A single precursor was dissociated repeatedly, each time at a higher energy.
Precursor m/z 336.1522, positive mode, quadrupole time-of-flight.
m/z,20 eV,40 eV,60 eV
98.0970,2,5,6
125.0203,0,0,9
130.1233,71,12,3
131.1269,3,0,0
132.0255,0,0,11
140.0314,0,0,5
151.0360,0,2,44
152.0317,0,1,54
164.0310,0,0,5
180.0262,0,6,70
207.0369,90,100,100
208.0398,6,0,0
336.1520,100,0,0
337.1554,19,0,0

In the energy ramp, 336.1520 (C17H20F2N3O2+) starts as the base peak and 207.0369 (C10H5F2N2O+) ends as it.
Ion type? [M+H]+
Peak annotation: 207.0369 C10H5F2N2O+; 130.1233 C7H16NO+
What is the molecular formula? C17H19F2N3O2
SMILES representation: COCC1(C)CCN(C(=O)c2c[nH]nc2-c2c(F)cccc2F)C1
